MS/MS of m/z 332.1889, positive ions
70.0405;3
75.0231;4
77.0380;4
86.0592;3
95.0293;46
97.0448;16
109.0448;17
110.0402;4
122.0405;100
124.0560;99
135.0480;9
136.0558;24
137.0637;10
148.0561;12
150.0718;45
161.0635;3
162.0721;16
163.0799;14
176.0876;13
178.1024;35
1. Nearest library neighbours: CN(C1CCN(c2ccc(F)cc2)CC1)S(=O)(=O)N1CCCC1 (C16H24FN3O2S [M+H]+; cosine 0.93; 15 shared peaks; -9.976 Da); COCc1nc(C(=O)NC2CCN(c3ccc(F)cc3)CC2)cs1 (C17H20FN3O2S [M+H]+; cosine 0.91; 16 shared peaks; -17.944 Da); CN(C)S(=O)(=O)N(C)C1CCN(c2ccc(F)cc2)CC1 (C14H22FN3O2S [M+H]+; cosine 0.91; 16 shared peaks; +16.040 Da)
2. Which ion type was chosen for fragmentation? [M+H]+
3. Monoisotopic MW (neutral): 331.1808
4. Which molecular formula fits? C17H22FN5O
5. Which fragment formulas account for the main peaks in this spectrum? 178.1024 C11H13FN+; 162.0721 C10H9FN+; 150.0718 C9H9FN+; 136.0558 C8H7FN+; 124.0560 C7H7FN+; 122.0405 C7H5FN+; 109.0448 C7H6F+; 95.0293 C6H4F+
6. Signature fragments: 109.0448 = fluorobenzyl
7. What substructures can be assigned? amide, aniline nitrogen, benzene ring, piperidine, aryl fluoride
8. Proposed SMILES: C(CC(=O)N(C)C1CCN(c2ccc(F)cc2)CC1)n1cncn1
9. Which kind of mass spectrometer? Bruker timsTOF Pro 2
10. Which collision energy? 60 eV
11. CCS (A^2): 172.9
